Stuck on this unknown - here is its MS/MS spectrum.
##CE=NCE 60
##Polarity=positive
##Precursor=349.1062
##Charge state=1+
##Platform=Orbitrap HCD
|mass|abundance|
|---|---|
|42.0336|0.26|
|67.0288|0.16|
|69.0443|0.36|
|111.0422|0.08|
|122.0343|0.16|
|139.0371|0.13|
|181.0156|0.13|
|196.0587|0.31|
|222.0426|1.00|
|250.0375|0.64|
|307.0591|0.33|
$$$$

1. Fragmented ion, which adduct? [M+H]+
2. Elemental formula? C16H17ClN4O3
3. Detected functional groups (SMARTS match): benzene ring, imidazole, pyrimidine, aryl chloride
4. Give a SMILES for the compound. CC(C)n1c(Oc2ccccc2Cl)nc2c1c(=O)n(C)c(=O)n2C
